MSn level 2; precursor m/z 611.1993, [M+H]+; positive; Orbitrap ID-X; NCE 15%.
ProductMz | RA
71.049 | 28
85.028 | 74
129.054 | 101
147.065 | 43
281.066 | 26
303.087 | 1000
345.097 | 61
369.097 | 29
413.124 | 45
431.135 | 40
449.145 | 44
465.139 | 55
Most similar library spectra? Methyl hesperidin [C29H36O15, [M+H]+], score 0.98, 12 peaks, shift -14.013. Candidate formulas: C27H27FN8O8 (-2.6 ppm), C28H39N2O7PS2 (-2.6 ppm), C28H34O15 (+3.7 ppm), C32H28FN6O4P (+4.4 ppm); 433 CHNOPSFCl formulas within 5 ppm. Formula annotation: C28H34O15. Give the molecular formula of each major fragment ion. 303.087 C16H15O6+; 129.054 C6H9O3+; 85.028 C4H5O2+. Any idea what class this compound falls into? Phenylpropanoids and polyketides > Flavonoids > Flavonoid glycosides. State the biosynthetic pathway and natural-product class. Shikimates and Phenylpropanoids / Flavonoids. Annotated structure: COc1ccc(C2CC(=O)c3c(O)cc(OC4OC(CO)C(O)C(O)C4OC4OC(C)C(O)C(O)C4O)cc3O2)cc1O. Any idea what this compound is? Neohesperidin. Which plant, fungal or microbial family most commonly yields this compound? Rutaceae.
